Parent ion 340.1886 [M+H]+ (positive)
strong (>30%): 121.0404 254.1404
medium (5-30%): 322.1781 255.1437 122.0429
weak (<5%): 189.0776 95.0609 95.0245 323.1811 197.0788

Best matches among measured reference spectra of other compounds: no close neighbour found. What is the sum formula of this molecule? C17H21N7O. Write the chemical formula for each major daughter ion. 322.1781 C17H20N7+; 254.1404 C14H16N5+; 189.0776 C9H9N4O+; 121.0404 C6H5N2O+; 95.0609 C5H7N2+. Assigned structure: O=C(Nc1cc(C2CCCC2)[nH]n1)c1ccn(CCn2cccn2)n1. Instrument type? Bruker timsTOF Pro 2. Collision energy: 40 eV. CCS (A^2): 189.4.
